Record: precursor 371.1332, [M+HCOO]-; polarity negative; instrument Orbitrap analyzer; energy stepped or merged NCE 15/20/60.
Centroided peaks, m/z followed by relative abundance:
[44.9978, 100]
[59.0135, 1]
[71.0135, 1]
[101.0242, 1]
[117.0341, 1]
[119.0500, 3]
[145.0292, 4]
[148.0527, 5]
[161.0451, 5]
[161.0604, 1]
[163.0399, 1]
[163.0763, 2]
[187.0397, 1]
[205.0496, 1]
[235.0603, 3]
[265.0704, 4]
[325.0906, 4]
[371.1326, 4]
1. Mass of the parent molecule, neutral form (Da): 326.1366
2. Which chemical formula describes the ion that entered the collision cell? C17H23O9-
3. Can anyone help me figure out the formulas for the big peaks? 265.0704 C13H13O6-; 161.0451 C6H9O5-; 148.0527 C9H8O2-; 145.0292 C9H5O2-; 119.0500 C8H7O-; 44.9978 CHO2-
4. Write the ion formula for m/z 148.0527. C9H8O2-
5. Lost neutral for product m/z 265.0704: C4H10O3
6. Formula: C16H22O7
7. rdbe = 6
8. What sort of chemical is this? Carbohydrates and carbohydrate conjugates
9. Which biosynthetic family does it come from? Shikimates and Phenylpropanoids > Phenylpropanoids (C6-C3)
10. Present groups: alcohol; methoxy; glycoside; benzene ring
11. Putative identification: Eugenyl glucoside
12. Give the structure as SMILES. C=CCc1ccc(OC2OC(CO)C(O)C(O)C2O)c(OC)c1
13. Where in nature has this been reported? Sedum sarmentosum, Salvia officinalis, Helichrysum arenarium, Celosia argentea, among others
